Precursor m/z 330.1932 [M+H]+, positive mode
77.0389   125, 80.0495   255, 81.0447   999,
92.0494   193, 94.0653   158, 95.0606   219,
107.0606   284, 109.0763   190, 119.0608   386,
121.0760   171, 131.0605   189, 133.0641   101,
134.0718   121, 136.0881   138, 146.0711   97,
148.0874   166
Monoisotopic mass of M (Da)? 329.1852
Which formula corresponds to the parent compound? C17H23N5O2
rdbe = 9
Structure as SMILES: c1cc(C2OCCC2NCc2nc(C3CC3)no2)n(CC2CC2)n1
Proposed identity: (2S,3S)-N-[(3-cyclopropyl-1,2,4-oxadiazol-5-yl)methyl]-2-[1-(cyclopropylmethyl)-1H-pyrazol-5-yl]oxolan-3-amine
MS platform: Bruker timsTOF Pro 2
Energy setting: 60 eV
Collision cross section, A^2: 175.5
